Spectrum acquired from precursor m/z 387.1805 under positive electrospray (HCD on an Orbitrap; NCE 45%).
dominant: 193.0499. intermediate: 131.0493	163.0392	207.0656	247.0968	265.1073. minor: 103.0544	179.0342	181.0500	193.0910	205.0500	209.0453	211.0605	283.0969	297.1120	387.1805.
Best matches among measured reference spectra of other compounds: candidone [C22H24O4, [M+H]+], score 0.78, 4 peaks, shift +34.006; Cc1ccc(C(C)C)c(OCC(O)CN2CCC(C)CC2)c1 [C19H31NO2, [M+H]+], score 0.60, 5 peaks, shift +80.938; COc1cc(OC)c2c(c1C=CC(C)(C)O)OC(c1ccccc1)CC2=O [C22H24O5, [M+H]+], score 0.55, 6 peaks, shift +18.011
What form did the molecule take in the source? [M+H]+
So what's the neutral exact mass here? 386.1729
Composition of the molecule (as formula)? C22H26O6
Give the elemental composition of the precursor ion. C22H27O6+
Name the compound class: Flavans
Annotation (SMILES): COc1cc(OC)c2c(c1CC(O)C(C)(C)O)OC(c1ccccc1)CC2=O
